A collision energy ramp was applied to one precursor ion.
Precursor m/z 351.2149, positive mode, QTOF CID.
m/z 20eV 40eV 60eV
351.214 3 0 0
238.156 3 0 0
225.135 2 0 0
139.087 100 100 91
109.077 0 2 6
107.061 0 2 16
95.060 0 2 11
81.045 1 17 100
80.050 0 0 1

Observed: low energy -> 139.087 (C7H11N2O+) base peak; high energy -> 81.045 (C4H5N2+) base peak.
Q: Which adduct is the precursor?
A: [M+H]+
Q: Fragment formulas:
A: 139.087 C7H11N2O+; 107.061 C6H7N2+; 95.060 C5H7N2+; 81.045 C4H5N2+
Q: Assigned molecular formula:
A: C16H26N6O3
Q: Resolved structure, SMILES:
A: CCn1c(C2CC(OC)CN2Cc2cnn(CCOC)c2)n[nH]c1=O
